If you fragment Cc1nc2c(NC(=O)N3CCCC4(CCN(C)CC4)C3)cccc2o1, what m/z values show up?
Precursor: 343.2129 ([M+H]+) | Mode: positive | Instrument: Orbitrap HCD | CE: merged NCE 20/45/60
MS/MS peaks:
# S (over 30%)
195.1492, 343.2131, 138.1277, 175.0503, 169.1700
# M (5 to 30%)
110.0963, 70.0650, 44.0495, 84.0806, 152.1433, 58.0651, 67.0541
